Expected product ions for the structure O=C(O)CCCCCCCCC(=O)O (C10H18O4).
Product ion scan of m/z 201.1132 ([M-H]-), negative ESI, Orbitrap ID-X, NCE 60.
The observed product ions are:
| m/z | rel. int. |
|---|---|
| 41.0030 | 32 |
| 44.9978 | 16 |
| 57.0342 | 100 |
| 80.0264 | 29 |
| 83.0500 | 22 |
| 111.0814 | 44 |
| 137.0969 | 47 |
| 139.1126 | 88 |
